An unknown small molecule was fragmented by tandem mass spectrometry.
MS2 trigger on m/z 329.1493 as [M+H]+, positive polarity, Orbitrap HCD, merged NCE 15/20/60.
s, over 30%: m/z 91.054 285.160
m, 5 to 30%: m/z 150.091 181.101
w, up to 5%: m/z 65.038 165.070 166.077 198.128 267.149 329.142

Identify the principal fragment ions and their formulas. 285.160 C17H21N2O2+; 150.091 C9H12NO+; 91.054 C7H7+
Parent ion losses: CO2 (carbon dioxide) to 285.160
Substructure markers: 91.054 = benzyl/tropylium
Give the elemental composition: C18H20N2O4
Compute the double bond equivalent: 10
What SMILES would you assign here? O=C(NC(CO)C(=O)NCc1ccccc1)OCc1ccccc1
